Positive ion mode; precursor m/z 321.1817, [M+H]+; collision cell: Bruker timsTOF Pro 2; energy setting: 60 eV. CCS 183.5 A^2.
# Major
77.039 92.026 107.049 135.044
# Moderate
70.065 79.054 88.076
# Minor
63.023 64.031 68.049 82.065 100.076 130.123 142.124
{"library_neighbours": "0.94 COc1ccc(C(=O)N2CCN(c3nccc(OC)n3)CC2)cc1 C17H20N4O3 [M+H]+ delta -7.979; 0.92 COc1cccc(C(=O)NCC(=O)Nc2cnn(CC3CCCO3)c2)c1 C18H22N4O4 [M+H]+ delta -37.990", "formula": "C17H24N2O4", "groups": "amide, methoxy, benzene ring, pyrrolidine", "smiles": "COc1cccc(C(=O)NCC(=O)N2CCC(OC(C)C)C2)c1"}
